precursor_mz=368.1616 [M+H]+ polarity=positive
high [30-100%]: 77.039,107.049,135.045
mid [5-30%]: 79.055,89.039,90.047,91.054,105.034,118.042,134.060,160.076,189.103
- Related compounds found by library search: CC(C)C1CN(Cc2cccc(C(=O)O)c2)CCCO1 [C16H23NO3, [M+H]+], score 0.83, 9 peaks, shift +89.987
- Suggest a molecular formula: C20H21N3O4
- Fragmentation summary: 135.045 C8H7O2+; 107.049 C7H7O+; 77.039 C6H5+
- What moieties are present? amide, lactam, phenol, benzene ring, piperazine
- Elucidated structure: Cc1ccc(O)c(C(=O)NCc2ccc(C(=O)N3CCNC(=O)C3)cc2)c1
- Which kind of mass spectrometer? Bruker timsTOF Pro 2
- Energy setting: 60 eV
- Collision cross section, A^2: 182.4
